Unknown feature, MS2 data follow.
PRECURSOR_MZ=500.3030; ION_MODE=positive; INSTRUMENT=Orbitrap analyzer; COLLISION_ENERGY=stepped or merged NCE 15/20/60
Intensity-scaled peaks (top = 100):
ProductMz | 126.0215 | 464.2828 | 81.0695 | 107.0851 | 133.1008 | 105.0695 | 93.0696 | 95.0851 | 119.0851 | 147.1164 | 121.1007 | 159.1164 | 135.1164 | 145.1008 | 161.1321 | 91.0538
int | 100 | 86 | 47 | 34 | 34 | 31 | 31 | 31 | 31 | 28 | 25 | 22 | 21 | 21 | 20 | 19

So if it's [M+H]+, the molecule itself is 500.3030 - 1.0073 = 499.2957 Da.
Taking C26H45NO6S from the 52 candidates at 5 ppm (-2.1 ppm error, RDBE 5).
Reading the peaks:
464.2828 C26H42NO4S+, loss of two waters (H4O2)
133.1008 C10H13+, loss of C16H33NO6S
126.0215 C2H8NO3S+, loss of C24H38O3
119.0851 C9H11+, loss of C17H35NO6S
107.0851 C8H11+, loss of C18H35NO6S
105.0695 C8H9+, loss of C18H37NO6S
95.0851 C7H11+, loss of C19H35NO6S
93.0696 C7H9+, loss of C19H37NO6S
81.0695 C6H9+, loss of C20H37NO6S
What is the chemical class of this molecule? Bile acids, alcohols and derivatives
Genus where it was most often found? Homo
Which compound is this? Taurodeoxycholic acid, C26H45NO6S, SMILES CC(CCC(=O)NCCS(=O)(=O)O)C1CCC2C3CCC4CC(O)CCC4(C)C3CC(O)C12C.
